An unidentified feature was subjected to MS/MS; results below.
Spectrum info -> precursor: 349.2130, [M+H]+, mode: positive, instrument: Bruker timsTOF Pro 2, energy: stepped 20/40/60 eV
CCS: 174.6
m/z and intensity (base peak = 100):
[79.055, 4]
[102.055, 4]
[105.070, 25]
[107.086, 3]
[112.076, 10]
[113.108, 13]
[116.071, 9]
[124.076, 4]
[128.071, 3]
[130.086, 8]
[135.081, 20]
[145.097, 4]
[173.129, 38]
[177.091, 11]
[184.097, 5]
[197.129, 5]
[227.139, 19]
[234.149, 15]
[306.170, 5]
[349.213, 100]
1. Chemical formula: C19H28N2O4
2. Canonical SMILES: COC(=O)CN1CCCN(C(=O)CCOc2cccc(C)c2C)CC1
